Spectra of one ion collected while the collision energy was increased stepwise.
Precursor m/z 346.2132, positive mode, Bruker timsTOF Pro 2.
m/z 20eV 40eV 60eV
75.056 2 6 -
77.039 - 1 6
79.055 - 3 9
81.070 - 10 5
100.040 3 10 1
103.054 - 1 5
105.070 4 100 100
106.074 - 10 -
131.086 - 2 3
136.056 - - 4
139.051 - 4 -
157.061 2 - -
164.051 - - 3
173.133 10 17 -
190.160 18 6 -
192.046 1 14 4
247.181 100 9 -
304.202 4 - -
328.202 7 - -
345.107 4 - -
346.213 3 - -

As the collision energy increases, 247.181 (C15H23N2O+) gives way to 105.070 (C8H9+) as the dominant ion.
{"adduct": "[M+H]+", "formula": "C19H27N3O3", "smiles": "CC(=O)NCC(=O)NCC(=O)NCC1(c2cccc(C)c2)CCCC1"}
